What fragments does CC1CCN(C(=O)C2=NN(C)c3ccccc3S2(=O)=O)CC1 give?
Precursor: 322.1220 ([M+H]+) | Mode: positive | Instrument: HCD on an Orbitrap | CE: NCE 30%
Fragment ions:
83.085 12 C6H11+
92.049 18 C6H6N+
106.065 86 C7H8N+
122.060 35 C7H8NO+
124.021 15 C6H6NS+
126.091 58 C7H12NO+
151.032 100 C7H7N2S+
152.016 23 C7H6NOS+
170.027 29 C7H8NO2S+
223.017 14 C9H7N2O3S+
241.028 67
322.122 63 C15H20N3O3S+
